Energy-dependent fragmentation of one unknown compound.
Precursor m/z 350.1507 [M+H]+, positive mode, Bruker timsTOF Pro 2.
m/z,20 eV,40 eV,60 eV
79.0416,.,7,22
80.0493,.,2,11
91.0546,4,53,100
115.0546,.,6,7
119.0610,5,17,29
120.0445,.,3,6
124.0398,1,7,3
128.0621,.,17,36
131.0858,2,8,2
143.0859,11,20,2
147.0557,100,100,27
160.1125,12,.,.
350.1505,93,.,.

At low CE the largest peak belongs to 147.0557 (C8H7N2O+); by high CE, 91.0546 (C7H7+) is largest.
1. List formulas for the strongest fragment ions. 160.1125 C11H14N+; 147.0557 C8H7N2O+; 143.0859 C11H11+; 128.0621 C10H8+; 119.0610 C7H7N2+; 91.0546 C7H7+; 80.0493 C5H6N+; 79.0416 C5H5N+
2. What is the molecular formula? C20H19N3O3
3. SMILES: O=C(c1cc(-c2ccncc2)on1)N1CCC(CO)(c2ccccc2)C1
